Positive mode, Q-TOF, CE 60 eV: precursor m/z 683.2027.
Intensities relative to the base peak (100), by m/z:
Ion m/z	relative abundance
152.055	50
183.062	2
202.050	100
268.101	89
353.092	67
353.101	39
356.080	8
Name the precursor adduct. [2M+Na]+. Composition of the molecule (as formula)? C14H22N2O3S2. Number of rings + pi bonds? 5. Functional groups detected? methoxy; sulfonamide; thiazole. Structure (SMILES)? C1C(C)C1(COC)S(=O)(=O)NC1(c2nccs2)CCCC1.
